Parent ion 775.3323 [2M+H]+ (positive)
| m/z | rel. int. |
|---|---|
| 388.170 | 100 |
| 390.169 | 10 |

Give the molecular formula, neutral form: C20H25N3O3S
MS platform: Bruker timsTOF Pro 2
Collision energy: 20 eV
CCS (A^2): 289.9
